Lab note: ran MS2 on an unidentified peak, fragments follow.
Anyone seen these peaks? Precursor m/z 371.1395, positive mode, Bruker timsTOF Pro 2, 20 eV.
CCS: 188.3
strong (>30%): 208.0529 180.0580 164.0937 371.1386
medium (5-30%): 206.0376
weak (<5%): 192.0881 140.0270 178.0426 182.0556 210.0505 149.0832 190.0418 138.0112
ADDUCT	[M+H]+
PRECURSOR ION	C18H20ClN6O+
FORMULA	C18H19ClN6O
GROUPS	aniline nitrogen; benzene ring; pyrrolidine; aryl chloride
SMILES	CN(C)c1cnc(-c2noc(C3CCN(c4ccccc4Cl)C3)n2)cn1
